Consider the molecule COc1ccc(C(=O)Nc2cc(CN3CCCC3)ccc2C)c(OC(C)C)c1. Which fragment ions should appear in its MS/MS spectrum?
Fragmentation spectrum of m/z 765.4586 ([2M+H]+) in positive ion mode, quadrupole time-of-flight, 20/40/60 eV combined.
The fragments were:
[151.0399,4] [193.0865,22] [270.1125,3] [312.1601,12] [383.2345,100]
